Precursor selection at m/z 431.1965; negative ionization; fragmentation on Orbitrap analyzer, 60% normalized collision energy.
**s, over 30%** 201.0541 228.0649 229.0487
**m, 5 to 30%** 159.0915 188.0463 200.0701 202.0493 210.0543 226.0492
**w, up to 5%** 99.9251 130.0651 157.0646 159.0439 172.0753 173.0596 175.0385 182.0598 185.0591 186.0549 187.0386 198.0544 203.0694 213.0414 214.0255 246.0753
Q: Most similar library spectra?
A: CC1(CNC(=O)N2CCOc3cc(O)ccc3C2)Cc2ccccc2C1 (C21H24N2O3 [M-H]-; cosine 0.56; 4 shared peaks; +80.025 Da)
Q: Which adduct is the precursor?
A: [M-H]-
Q: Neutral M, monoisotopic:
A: 432.2049
Q: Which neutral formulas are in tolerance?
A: C20H29N6O3P (-0.2 ppm), C19H25FN8O3 (+1.0 ppm), C25H31F2O2P (+1.9 ppm), C26H28N2O4 (-2.6 ppm), C17H30FN6O4P (-2.9 ppm); 70 CHNOPSFCl formulas within 5 ppm
Q: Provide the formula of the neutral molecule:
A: C26H28N2O4
Q: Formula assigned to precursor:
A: C26H27N2O4-
Q: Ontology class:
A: Phenylpropanoids and polyketides / Coumarins and derivatives
Q: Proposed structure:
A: C(Cc1c[nH]c2ccccc12)NC(=O)CCc1cc2c(C)cc(=O)oc2cc1OC(C)C
